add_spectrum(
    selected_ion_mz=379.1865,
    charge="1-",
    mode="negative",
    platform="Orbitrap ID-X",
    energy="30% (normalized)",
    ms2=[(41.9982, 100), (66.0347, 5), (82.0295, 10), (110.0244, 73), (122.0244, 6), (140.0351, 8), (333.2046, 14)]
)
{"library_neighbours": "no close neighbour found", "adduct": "[M-H]-", "candidate_formulas": "C13H29FN8S2 (-0.8 ppm), C14H28F4N2O5 (+0.9 ppm), C17H30F2N2O3S (-2.0 ppm), C19H28N2O6 (-2.5 ppm), C17H27F3N2O4 (+3.9 ppm); 29 CHNOPSFCl formulas within 5 ppm", "formula": "C19H28N2O6", "fragments": "140.0351 C6H6NO3-; 122.0244 C6H4NO2-; 110.0244 C5H4NO2-; 41.9982 CNO-", "diagnostic_ions": "41.9982 = cyanate", "class": "Nucleosides, nucleotides, and analogues > Pyrimidine nucleosides", "name": "Simamycin", "smiles": "CC(C)=CCCC(C)=CCOCC1OC(n2ccc(=O)[nH]c2=O)C(O)C1O"}
